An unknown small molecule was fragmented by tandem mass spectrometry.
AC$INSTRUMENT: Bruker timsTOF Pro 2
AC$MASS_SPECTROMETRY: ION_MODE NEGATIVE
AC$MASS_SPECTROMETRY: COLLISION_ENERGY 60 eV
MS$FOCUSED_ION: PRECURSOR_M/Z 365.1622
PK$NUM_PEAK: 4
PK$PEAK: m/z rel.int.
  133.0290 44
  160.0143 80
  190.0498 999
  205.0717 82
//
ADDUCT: [M-H]-
FORMULA: C20H22N4O3
SMILES: CCCC(C(=O)Nc1cnc2c(c1)c(=O)n(C)c(=O)n2C)c1ccccc1
NAME: N-{1,3-dimethyl-2,4-dioxo-1H,2H,3H,4H-pyrido[2,3-d]pyrimidin-6-yl}-2-phenylpentanamide
